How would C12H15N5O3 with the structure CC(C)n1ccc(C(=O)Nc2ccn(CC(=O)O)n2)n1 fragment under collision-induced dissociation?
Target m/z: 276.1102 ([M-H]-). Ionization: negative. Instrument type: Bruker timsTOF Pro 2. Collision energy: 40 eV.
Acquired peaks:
{66.035, 3} (C4H4N-)
{67.030, 10} (C3H3N2-)
{79.031, 5} (C4H3N2-)
{81.034, 5}
{93.046, 10} (C5H5N2-)
{95.024, 2} (C4H3N2O-)
{108.019, 3} (C4H2N3O-)
{109.077, 91} (C6H9N2-)
{152.082, 100} (C7H10N3O-)
{190.071, 3}
CCS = 179.5
